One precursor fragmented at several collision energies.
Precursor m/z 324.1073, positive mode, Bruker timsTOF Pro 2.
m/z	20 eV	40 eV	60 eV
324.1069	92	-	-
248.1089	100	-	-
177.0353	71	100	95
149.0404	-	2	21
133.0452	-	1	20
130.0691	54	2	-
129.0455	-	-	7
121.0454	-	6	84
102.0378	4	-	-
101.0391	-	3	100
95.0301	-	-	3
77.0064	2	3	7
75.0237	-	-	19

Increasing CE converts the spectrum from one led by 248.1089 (C14H15FNO2+) to one led by 101.0391 (C8H5+).
1. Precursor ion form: [M+H]+
2. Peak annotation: 248.1089 C14H15FNO2+; 177.0353 C10H6FO2+; 149.0404 C9H6FO+; 133.0452 C9H6F+; 130.0691 C6H12NS+; 121.0454 C8H6F+; 101.0391 C8H5+
3. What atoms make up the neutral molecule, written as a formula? C16H18FNO3S
4. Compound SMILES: Cc1c(C(=O)N2CCS(=O)C(C)(C)C2)oc2ccc(F)cc12
